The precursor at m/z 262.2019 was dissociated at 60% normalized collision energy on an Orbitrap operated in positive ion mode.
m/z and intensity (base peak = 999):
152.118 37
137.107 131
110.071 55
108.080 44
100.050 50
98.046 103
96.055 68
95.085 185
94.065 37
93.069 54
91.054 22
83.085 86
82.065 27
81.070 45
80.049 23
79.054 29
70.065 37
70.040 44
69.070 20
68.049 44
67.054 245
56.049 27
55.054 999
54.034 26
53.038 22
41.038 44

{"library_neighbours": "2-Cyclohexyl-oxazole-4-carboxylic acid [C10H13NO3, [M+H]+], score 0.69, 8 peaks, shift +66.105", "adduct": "[M+H]+", "candidate_formulas": "C13H27NO4 (+2.4 ppm), C14H23N5 (-2.8 ppm)", "formula": "C14H23N5", "precursor_ion": "C14H24N5+", "fragments": "98.046 C2H4N5+; 95.085 C7H11+; 83.085 C6H11+; 67.054 C5H7+; 55.054 C4H7+", "diagnostic_ions": "70.065 = pyrrolinium (proline/pyrrolidine immonium)", "smiles": "C1CCC(n2nnnc2N2CCC(C3CC3)C2)CC1"}
